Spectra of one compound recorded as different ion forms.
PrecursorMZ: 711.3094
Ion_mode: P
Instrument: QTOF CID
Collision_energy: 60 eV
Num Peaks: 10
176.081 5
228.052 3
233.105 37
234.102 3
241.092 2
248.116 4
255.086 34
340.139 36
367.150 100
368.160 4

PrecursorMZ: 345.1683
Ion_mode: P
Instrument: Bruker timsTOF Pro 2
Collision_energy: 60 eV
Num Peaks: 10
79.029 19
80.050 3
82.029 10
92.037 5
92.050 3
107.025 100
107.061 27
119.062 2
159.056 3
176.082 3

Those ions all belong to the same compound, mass 344.1601 from 711.3094 as [2M+Na]+; 344.1610 from 345.1683 as [M+H]+.
- Molecular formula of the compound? C16H20N6O3
- Write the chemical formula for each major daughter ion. from the [M+H]+ precursor, 107.061 C6H7N2+; 107.025 C5H3N2O+; 92.037 C5H4N2+; 82.029 C4H4NO+; 79.029 C4H3N2+
- Best-matching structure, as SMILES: CC(C)c1nc(C2CCCN2c2c(C#N)c(=O)n(C)c(=O)n2C)no1
